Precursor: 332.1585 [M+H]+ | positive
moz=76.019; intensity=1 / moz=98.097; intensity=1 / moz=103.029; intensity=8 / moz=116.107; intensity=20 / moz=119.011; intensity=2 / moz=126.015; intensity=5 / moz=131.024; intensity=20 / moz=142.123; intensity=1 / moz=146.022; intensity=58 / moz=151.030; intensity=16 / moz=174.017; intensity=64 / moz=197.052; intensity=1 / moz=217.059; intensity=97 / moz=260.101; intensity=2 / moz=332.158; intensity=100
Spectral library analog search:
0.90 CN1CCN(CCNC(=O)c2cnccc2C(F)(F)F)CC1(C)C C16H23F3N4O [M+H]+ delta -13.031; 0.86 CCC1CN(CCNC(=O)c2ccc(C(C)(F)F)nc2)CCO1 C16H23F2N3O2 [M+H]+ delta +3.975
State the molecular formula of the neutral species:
C15H20F3N3O2
Top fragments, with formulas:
217.059 C9H8F3N2O+; 174.017 C7H3F3NO+; 151.030 C7H4FN2O+; 146.022 C6H3F3N+; 131.024 C7H3N2O+; 126.015 C6H2F2N+; 116.107 C6H14NO+; 103.029 C6H3N2+
Chemical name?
N-[2-(2,2-dimethylmorpholin-4-yl)ethyl]-4-(trifluoromethyl)pyridine-3-carboxamide
Which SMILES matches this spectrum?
N1(CCNC(=O)c2cnccc2C(F)(F)F)CCOC(C)(C)C1
MS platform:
Bruker timsTOF Pro 2
Energy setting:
stepped 20/40/60 eV
CCS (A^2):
169.4
